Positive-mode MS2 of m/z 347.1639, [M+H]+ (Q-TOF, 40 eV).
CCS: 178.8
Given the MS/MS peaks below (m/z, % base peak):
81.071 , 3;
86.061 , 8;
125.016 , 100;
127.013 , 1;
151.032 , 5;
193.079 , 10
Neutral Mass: 346.1560
Precursor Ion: C18H24ClN4O+
Fragments: 193.079 C12H14Cl+, 151.032 C9H8Cl+, 125.016 C7H6Cl+, 86.061 C4H8NO+
Diagnostic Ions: 125.016 = chlorobenzyl
Formula: C18H23ClN4O
Rdbe: 9
Groups: amide, benzene ring, aryl chloride
Smiles: CN(C(=O)CCn1cncn1)C(c1ccc(Cl)cc1)C1CCCC1
